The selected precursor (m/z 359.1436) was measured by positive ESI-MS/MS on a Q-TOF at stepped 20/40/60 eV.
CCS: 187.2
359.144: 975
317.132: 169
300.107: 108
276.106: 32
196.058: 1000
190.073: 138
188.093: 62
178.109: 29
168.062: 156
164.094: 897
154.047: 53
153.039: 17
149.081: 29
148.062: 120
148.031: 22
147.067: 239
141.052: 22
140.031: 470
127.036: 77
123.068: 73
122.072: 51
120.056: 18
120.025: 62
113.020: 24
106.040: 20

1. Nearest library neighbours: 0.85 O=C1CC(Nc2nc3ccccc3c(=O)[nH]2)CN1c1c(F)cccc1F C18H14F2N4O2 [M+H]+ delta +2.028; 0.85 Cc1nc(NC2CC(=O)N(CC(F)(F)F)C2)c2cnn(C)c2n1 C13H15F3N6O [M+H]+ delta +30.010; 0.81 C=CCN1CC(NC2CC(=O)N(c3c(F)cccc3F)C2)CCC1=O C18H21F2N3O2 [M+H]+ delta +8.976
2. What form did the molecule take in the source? [M+H]+
3. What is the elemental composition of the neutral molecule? C17H16F2N6O
4. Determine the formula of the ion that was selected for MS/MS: C17H17F2N6O+
5. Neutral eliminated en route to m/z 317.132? C2H2O
6. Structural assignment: Cc1nc(NC2CC(=O)N(c3c(F)cccc3F)C2)c2cnn(C)c2n1
